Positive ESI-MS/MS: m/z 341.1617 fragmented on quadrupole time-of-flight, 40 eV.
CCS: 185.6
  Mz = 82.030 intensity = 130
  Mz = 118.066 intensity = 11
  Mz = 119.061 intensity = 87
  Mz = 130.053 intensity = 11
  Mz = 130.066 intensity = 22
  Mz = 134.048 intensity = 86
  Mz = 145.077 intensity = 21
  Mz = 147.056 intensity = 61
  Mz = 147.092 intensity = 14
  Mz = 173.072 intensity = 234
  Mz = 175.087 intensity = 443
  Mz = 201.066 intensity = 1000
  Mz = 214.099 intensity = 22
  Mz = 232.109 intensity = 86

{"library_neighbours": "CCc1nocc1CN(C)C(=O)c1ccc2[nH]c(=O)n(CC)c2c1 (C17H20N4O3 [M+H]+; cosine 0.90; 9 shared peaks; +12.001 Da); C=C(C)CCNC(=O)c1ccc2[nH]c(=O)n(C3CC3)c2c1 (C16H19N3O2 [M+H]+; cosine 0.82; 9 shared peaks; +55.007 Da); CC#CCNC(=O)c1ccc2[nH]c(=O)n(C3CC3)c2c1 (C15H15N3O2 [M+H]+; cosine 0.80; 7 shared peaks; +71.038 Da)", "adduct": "[M+H]+", "neutral_mass": "340.1535", "candidate_formulas": "C12H26Cl2N6O (-0.3 ppm), C18H20N4O3 (+2.6 ppm), C12H21N8O2P (+5.6 ppm); 48 CHNOPSFCl formulas within 10 ppm", "formula": "C18H20N4O3", "smiles": "CCc1nocc1CN(C)C(=O)c1ccc2[nH]c(=O)n(C3CC3)c2c1"}
